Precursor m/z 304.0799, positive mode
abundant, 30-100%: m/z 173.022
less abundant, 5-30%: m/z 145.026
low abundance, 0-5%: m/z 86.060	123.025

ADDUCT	[M+H]+
FORMULA	C13H12F3NO4
PRECURSOR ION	C13H13F3NO4+
GROUPS	carboxylic acid, amide, benzene ring, morpholine, aryl fluoride
SMILES	O=C(O)C1COCCN1C(=O)c1ccc(C(F)F)cc1F
NAME	4-[4-(difluoromethyl)-2-fluorobenzoyl]morpholine-3-carboxylic acid
INSTRUMENT	Bruker timsTOF Pro 2
COLLISION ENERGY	40 eV
CCS	162.6
